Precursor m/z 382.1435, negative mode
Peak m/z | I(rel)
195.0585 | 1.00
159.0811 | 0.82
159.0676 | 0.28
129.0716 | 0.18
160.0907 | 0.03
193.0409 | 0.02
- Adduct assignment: [M-H]-
- Possible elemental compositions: C20H22ClN5O (-1.3 ppm), C18H27ClN3O2P (-5.7 ppm), C19H27FNO2PS (+6.2 ppm); 95 CHNOPSFCl formulas within 10 ppm
- MolecularFormula: C20H22ClN5O
- For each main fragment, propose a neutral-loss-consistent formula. 195.0585 C11H12ClO-; 159.0811 C11H11O-; 159.0676 C8H7N4-; 129.0716 C10H9-
- Proposed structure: C1COCCC1(CNc1ccc2nnc(C3CC3)n2n1)c1ccc(Cl)cc1
- Which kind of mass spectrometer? Bruker timsTOF Pro 2
- Which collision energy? 40 eV
- Collision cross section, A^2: 198.8
